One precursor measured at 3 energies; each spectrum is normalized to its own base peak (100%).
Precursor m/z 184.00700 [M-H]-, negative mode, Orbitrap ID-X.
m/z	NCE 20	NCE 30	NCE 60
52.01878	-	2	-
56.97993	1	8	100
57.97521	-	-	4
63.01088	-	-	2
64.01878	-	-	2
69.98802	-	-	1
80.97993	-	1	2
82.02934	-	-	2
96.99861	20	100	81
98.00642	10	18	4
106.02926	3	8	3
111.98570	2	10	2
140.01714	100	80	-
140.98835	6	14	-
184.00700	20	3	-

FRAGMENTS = 140.98835 C5H3NO2S-; 140.01714 C6H6NOS-; 111.98570 C4H2NOS-; 98.00642 C4H4NS-; 96.99861 C4H3NS-
FORMULA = C7H7NO3S
SMILES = CC(=O)Nc1ccc(C(=O)O)s1
